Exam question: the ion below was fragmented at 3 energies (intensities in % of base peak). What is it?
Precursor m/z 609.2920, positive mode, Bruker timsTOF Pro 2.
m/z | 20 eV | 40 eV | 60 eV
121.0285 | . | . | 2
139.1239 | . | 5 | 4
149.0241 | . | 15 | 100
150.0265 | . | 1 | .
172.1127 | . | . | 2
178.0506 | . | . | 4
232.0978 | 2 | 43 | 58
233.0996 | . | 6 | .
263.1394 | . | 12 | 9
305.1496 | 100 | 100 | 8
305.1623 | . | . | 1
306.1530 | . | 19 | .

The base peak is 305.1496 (C16H21N2O4+) when the collision energy is low and 149.0241 (C8H5O3+) when it is high.
{"adduct": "[2M+H]+", "fragments": "305.1496 C16H21N2O4+; 263.1394 C14H19N2O3+; 232.0978 C13H14NO3+; 149.0241 C8H5O3+", "formula": "C16H20N2O4", "name": "4-[4-(N-methylacetamido)piperidine-1-carbonyl]benzoic acid", "smiles": "CC(=O)N(C)C1CCN(C(=O)c2ccc(C(=O)O)cc2)CC1"}
